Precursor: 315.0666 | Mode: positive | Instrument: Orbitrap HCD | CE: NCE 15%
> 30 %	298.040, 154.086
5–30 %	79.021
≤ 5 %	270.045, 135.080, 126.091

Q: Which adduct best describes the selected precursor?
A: [M+H]+
Q: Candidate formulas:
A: C14H16Cl2N2O2 (+1.4 ppm), C14H12F2O6 (-2.8 ppm), C12H15ClN4O2S (-3.5 ppm), C12H21Cl2O3P (-3.9 ppm); 37 CHNOPSFCl formulas within 5 ppm
Q: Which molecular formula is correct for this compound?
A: C14H16Cl2N2O2
Q: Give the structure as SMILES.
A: NC(=O)C1CCCCC1C(=O)Nc1ccc(Cl)c(Cl)c1
Q: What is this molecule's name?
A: Lu AF21934
